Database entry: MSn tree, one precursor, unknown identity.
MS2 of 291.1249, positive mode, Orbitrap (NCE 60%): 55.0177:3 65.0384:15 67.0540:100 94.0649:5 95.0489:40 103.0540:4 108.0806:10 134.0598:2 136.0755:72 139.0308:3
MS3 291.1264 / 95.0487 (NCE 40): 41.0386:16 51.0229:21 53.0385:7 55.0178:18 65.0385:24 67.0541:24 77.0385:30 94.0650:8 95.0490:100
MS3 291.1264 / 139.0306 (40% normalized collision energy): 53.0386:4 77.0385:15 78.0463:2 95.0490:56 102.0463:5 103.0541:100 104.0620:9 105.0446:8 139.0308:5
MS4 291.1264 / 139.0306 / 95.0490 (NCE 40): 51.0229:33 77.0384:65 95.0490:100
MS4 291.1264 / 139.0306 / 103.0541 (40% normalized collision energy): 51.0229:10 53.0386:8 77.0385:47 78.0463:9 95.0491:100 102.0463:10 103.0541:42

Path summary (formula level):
C16H20ClN2O+, minus C10H13ClN2 gives C6H7O+
C16H20ClN2O+, minus C8H12N2O gives C8H8Cl+, minus ClH gives C8H7+
1. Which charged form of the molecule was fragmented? [M+H]+
2. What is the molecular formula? C16H19ClN2O
3. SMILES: Cc1nc2c(o1)CCCC2NC(C)c1ccccc1Cl
